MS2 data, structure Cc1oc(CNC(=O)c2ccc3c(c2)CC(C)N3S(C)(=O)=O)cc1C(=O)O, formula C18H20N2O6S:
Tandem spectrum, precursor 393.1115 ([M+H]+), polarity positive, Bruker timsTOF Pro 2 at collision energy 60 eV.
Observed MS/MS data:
intense (> 30 %)	121.029 [C7H5O2+] 139.039 [C7H7O3+] 144.045 [C9H6NO+]
moderate (5–30 %)	79.018 [C5H3O+] 93.034 [C6H5O+] 116.050 [C8H6N+] 131.073 [C9H9N+] 161.071 238.054 [C11H12NO3S+]
faint (≤ 5 %)	65.038 [C5H5+] 118.065 [C8H8N+] 130.066 [C9H8N+] 135.068 [C8H9NO+] 159.068 [C10H9NO+]
